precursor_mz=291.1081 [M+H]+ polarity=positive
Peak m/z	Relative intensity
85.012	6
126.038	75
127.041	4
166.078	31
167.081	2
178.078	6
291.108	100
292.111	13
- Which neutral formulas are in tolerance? C14H15FN4S (+2.3 ppm), C13H14N4O4 (-2.3 ppm), C11H19N2O5P (-8.0 ppm); 36 CHNOPSFCl formulas within 10 ppm
- Composition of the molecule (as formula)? C14H15FN4S
- Functional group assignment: benzene ring; imidazole; thiazole; aryl fluoride
- Give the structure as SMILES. c1(F)cccc2nc(NCc3nc(C)sc3C)n(C)c12
- Instrument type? Bruker timsTOF Pro 2
- Collision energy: 20 eV
- CCS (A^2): 163.6
